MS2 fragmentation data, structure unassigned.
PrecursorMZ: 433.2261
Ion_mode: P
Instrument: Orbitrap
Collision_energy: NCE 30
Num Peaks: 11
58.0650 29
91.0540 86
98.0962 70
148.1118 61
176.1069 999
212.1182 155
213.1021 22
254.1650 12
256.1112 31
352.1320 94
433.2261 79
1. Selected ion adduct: [M+H]+
2. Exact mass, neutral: 432.2195
3. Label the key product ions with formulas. 212.1182 C13H14N3+; 176.1069 C11H14NO+; 91.0540 C7H7+
4. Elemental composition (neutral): C22H32N4O3S
5. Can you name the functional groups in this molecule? amide; sulfonamide; benzene ring; piperidine; pyrazole
6. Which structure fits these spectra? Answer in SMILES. CC1CCN(S(=O)(=O)c2c(C)nn(Cc3ccc(C(=O)NC(C)C)cc3)c2C)CC1
7. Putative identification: 4-({3,5-DIMETHYL-4-[(4-METHYLPIPERIDIN-1-YL)SULFONYL]-1H-PYRAZOL-1-YL}METHYL)-N-(PROPAN-2-YL)BENZAMIDE
